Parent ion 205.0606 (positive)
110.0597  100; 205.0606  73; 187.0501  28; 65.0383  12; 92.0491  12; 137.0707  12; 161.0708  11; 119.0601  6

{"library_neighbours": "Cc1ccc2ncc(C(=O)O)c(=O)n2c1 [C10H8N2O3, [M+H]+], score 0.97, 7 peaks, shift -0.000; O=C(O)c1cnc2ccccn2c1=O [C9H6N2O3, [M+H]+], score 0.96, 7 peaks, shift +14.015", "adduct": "[M+H]+", "formula": "C10H8N2O3", "fragments": "187.0501 C10H7N2O2+; 161.0708 C9H9N2O+; 119.0601 C7H7N2+", "rdbe": "8", "smiles": "Cc1cccn2c(=O)c(C(=O)O)cnc12", "name": "9-METHYL-4-OXO-4H-PYRIDO[1,2-A]PYRIMIDINE-3-CARBOXYLIC ACID", "instrument": "Orbitrap ID-X", "collision_energy": "NCE 20/45/60 merged"}
